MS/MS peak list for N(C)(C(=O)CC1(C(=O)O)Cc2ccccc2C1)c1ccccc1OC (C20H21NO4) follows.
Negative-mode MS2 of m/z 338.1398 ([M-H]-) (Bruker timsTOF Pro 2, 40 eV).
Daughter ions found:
mz,intensity
157.066,999
129.071,203
136.077,115
121.053,108
156.058,100
115.055,95
122.060,58
201.054,52
131.049,41
107.037,27
